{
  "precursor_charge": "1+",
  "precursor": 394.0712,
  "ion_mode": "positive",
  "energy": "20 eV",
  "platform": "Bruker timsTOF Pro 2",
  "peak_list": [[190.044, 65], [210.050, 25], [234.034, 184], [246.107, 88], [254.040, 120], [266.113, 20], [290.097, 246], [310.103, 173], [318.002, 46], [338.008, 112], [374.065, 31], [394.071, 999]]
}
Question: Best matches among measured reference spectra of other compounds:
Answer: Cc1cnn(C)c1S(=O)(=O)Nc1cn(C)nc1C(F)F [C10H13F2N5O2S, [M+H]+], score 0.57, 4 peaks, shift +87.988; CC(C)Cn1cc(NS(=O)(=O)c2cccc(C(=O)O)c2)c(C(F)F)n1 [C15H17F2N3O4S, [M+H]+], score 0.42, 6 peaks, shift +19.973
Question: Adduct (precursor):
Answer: [M+H]+
Question: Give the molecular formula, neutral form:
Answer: C14H17F2N3O4S2
Question: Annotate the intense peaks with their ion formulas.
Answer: 374.065 C14H17FN3O4S2+, 338.008 C10H10F2N3O4S2+, 318.002 C10H9FN3O4S2+
Question: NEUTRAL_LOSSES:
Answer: FH (hydrogen fluoride) to 374.065, C4H8 (butene) to 338.008
Question: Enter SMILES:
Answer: c1(S(=O)(=O)Nc2cn(CC(C)C)nc2C(F)F)cc(C)c(C(=O)O)s1
Question: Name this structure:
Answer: 5-{[3-(difluoromethyl)-1-(2-methylpropyl)-1H-pyrazol-4-yl]sulfamoyl}-3-methylthiophene-2-carboxylic acid
